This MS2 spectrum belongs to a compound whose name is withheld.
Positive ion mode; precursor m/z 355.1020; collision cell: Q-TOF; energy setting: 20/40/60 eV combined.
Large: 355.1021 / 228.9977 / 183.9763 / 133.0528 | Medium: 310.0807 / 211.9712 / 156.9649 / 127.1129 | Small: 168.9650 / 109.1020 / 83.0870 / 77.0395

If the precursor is [M+H]+, then M = 355.1020 - 1.0073 = 354.0947 Da.
Allowing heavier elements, C16H23BrN2O2 fits at +1.2 ppm (RDBE 6).
Annotated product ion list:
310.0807 C15H21BrNO+, loss of formamide (or NH3 + CO) (CH3NO)
228.9977 C8H10BrN2O+, loss of C8H14O
211.9712 C8H7BrNO+, loss of C8H17NO
183.9763 C7H7BrN+, loss of C9H17NO2
156.9649 C6H6Br+, loss of C10H18N2O2
133.0528 C8H7NO+, loss of C8H17BrNO
127.1129 C8H15O+, loss of C8H9BrN2O
Assign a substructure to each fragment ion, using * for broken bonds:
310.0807 *C(NC(C)CC1CCOCC1)c1cccc(Br)c1
228.9977 *NC(C(N)=O)c1cccc(Br)c1
211.9712 *C(C(N)=O)c1cccc(Br)c1
183.9763 *NC(*)c1cccc(Br)c1
Pretty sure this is CC(CC1CCOCC1)NC(C(N)=O)c1cccc(Br)c1 - formula checks out as C16H23BrN2O2.
